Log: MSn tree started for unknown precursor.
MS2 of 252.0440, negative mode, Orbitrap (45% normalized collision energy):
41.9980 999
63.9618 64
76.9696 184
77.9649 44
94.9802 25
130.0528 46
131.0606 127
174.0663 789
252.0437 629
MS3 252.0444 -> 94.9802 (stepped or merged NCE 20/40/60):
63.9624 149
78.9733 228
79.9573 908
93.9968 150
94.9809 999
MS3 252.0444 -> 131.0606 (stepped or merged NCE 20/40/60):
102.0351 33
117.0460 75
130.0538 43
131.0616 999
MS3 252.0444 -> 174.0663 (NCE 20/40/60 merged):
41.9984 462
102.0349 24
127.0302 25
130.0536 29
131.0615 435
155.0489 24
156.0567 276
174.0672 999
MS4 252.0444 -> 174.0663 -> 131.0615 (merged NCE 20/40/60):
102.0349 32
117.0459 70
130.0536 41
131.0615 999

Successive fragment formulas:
C10H10N3O3S- -(C2H3NO3S)-> C8H7N2-
C10H10N3O3S- -(CH2O2S)-> C9H8N3O- -(CHNO)-> C8H7N2-
Precursor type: [M-H]-. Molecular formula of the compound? C10H11N3O3S. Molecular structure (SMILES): Cc1[nH]nc2ccc(C(=O)NS(C)(=O)=O)cc12.
